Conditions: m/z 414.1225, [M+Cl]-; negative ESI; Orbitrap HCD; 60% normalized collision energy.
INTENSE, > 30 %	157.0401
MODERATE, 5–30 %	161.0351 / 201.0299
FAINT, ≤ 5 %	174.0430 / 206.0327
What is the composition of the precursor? C21H21ClN3O4-. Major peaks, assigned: 201.0299 C10H5N2O3-, 161.0351 C8H5N2O2-, 157.0401 C9H5N2O-. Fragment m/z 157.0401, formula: C9H5N2O-. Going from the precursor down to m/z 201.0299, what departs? C11H16ClNO. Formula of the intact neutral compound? C21H21N3O4. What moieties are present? amide, methoxy, benzene ring, pyrrolidine, pyrimidine. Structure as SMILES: COc1ccc(C2CCCN2C(=O)Cn2c(=O)[nH]c3ccccc3c2=O)cc1.
